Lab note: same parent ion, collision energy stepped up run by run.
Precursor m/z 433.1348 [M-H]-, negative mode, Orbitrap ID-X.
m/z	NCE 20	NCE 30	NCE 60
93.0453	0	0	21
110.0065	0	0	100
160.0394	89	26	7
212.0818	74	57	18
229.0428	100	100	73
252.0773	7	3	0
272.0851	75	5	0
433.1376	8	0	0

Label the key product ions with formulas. 272.0851 C14H14N3OS-, 110.0065 C5H4NS-, 93.0453 C5H5N2-
What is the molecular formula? C23H22N4O3S
Structure, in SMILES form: S(CCNC(=O)CNC(=O)c1ccccc1)c1ccc(C(=O)Nc2ccccc2)cn1
Name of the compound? N-PHENYL-6-({2-[2-(PHENYLFORMAMIDO)ACETAMIDO]ETHYL}SULFANYL)PYRIDINE-3-CARBOXAMIDE
